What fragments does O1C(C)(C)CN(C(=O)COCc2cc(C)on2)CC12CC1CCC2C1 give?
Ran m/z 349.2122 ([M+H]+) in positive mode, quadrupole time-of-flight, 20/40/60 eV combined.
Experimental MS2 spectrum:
{349.2137 ... 100 | 331.2028 ... 48 | 126.0555 ... 35 | 96.0449 ... 34 | 154.0505 ... 26 | 225.1244 ... 21 | 79.0550 ... 18 | 107.0862 ... 11 | 178.1598 ... 8 | 77.0395 ... 4 | 243.1350 ... 4 | 91.0549 ... 3}
